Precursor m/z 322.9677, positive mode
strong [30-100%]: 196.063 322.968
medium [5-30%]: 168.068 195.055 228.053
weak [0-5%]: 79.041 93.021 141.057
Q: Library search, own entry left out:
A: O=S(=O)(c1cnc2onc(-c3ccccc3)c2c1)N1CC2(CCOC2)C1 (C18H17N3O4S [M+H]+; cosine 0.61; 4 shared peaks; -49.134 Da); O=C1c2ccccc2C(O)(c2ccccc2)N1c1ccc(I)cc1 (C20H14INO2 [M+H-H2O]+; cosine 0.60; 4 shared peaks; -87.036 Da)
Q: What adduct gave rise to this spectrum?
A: [M+H]+
Q: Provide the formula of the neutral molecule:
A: C12H7IN2O
Q: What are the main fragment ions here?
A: 196.063 C12H8N2O+; 195.055 C12H7N2O+; 168.068 C11H8N2+
Q: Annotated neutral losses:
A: I (an iodine radical) to 196.063, HI (hydrogen iodide) to 195.055
Q: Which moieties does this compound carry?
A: benzene ring; pyridine
Q: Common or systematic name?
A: 2-(4-iodophenyl)[1,3]oxazolo[4,5-b]pyridine
Q: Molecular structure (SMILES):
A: c1cc(I)ccc1-c1nc2ncccc2o1
Q: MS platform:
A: Orbitrap ID-X
Q: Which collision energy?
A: stepped or merged NCE 20/60
